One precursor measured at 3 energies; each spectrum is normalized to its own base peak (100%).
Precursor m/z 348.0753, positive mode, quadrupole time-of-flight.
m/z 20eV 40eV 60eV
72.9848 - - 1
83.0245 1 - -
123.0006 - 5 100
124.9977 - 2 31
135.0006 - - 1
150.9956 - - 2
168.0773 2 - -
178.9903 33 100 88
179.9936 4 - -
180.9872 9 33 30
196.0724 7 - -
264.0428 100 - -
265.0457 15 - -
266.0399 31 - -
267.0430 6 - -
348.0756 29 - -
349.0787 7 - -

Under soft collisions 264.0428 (C13H11ClNO3+) leads; under hard collisions 123.0006 (C7H4Cl+) leads.
{"adduct": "[M+H]+", "fragments": "264.0428 C13H11ClNO3+; 178.9903 C9H4ClO2+; 123.0006 C7H4Cl+", "formula": "C16H14ClN3O4", "smiles": "Cc1noc(C2CC(O)CN2C(=O)c2cc3cc(Cl)ccc3o2)n1"}
